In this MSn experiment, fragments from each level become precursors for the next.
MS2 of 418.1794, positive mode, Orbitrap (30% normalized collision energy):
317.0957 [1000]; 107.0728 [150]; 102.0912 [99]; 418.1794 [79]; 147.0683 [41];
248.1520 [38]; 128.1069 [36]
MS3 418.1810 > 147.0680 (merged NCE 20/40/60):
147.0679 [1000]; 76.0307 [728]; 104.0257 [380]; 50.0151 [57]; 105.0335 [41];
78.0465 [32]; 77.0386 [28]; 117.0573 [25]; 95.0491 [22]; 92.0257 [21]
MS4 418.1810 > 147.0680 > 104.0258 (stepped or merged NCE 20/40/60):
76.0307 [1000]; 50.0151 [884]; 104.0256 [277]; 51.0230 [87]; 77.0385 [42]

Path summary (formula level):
C21H28N3O4S+ -(C12H19N2O3S)-> C9H9NO+ -(C2H5N)-> C7H4O+
ADDUCT: [M+H]+
FORMULA: C21H27N3O4S
SMILES: CC1CN(CCNC(=O)c2cccc(S(=O)(=O)N(C)c3ccccc3)c2)CCO1
